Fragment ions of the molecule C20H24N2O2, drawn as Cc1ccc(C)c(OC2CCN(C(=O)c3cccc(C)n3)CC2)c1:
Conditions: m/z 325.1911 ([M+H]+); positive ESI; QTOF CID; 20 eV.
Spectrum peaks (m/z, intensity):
strong (>30%): 203.1183 [C12H15N2O+] 325.1916 [C20H25N2O2+]
medium (5-30%): 92.0500 [C6H6N+] 120.0449 [C7H6NO+] 149.0713 [C8H9N2O+]
Collision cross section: 179.8
